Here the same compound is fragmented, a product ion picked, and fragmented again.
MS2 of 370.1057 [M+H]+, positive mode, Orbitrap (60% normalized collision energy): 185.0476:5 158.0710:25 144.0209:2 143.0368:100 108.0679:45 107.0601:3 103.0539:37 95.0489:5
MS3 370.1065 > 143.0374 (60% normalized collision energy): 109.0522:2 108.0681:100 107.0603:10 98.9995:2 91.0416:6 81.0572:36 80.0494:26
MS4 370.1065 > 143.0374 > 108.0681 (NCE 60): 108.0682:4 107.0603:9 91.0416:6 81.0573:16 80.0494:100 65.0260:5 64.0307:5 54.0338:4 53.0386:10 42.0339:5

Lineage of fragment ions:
C18H17ClN5O2+ -(C12H9N3O2)-> C6H8ClN2+ -(Cl)-> C6H8N2+
formula	C18H16ClN5O2
smiles	N(C(C)=O)c1cc(NC(=O)Cc2cnn(-c3ccccc3)n2)ccc1Cl
